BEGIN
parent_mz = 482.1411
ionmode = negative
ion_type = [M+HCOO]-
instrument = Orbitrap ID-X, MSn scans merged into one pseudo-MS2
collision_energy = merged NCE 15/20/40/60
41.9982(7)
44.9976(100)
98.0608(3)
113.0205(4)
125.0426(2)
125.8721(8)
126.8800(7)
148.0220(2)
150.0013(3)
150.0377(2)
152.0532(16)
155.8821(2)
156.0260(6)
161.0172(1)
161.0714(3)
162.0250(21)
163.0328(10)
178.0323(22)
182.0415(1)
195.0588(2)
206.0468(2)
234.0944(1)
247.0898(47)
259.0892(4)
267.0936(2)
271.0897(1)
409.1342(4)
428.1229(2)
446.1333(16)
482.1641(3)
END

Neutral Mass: 437.1443
Formula: C20H27N3O4S2
Precursor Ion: C21H28N3O6S2-
Fragments: 247.0898 C13H15N2OS-, 163.0328 C8H7N2S-, 162.0250 C8H6N2S-
Rdbe: 9
Smiles: Cc1cccc2sc(N(CC3CCCO3)C(=O)C3CCN(S(C)(=O)=O)CC3)nc12
